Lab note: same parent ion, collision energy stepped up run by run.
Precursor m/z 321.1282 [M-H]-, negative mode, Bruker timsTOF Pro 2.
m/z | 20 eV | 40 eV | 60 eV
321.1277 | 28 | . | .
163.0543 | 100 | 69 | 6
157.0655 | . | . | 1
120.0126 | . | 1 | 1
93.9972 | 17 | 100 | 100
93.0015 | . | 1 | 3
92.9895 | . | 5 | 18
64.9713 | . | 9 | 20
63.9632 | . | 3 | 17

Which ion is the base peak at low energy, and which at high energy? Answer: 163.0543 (C5H11N2O2S-) and 93.9972 (CH4NO2S-), respectively.
Determine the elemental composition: C16H22N2O3S. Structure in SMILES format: CNS(=O)(=O)C1CCN(C(=O)Cc2ccc3c(c2)CCC3)C1.
